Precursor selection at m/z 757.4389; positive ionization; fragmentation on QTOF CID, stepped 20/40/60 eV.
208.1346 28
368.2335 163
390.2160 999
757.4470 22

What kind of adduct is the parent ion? [2M+Na]+. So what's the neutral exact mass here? 367.2260. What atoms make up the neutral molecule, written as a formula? C22H29N3O2. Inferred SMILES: O=C(NCCc1cccc2[nH]ccc12)N1CC2(CCOCC2)C2CCCC21. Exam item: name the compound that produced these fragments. rac-(3aR,6aR)-N-[2-(1H-indol-4-yl)ethyl]-hexahydro-1H-spiro[cyclopenta[b]pyrrole-3,4'-oxane]-1-carboxamide.
